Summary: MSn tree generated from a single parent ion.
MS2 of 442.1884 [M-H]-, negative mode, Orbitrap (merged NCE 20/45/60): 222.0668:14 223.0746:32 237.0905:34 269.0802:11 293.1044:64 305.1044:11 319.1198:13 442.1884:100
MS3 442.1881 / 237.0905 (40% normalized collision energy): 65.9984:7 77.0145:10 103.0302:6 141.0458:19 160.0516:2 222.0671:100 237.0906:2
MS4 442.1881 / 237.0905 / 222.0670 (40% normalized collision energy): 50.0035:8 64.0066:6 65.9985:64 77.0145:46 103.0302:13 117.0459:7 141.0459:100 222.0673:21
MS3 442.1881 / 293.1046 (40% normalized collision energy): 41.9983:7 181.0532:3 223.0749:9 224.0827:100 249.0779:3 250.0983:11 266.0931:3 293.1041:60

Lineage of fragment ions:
C25H24N5O3-, minus C9H11NO gives C16H13N4O2-
1. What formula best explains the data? C25H25N5O3
2. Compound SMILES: COc1ccccc1N1CCN(C(=O)c2c[nH]c3c(c(C)nn3-c3ccccc3)c2=O)CC1
